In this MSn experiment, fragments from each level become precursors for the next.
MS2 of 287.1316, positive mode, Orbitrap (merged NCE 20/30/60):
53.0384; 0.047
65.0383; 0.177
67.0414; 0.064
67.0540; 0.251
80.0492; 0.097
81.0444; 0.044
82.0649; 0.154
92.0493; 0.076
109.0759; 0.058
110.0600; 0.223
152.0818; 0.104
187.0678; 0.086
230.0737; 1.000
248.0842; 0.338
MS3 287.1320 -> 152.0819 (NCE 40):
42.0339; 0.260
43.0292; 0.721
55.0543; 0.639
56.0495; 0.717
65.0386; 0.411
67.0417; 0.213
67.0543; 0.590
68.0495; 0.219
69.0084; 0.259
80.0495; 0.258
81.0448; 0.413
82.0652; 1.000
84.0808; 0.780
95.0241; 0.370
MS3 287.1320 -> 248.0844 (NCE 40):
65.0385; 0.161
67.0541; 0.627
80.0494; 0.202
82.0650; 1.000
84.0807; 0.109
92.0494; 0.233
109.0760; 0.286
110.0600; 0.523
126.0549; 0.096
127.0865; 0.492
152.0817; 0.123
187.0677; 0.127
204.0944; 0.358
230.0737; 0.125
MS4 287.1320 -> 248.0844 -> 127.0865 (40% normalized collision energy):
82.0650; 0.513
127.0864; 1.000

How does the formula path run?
C12H17F2N4O2+ -(C5H7F2NO)-> C7H10N3O+
C12H17F2N4O2+ -(FH6N)-> C12H11FN3O2+ -(C6FNO)-> C6H11N2O+
{"adduct": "[M+H]+", "formula": "C12H16F2N4O2", "smiles": "O=C(NC1CC1)N1CCC(c2noc(C(F)F)n2)CC1"}
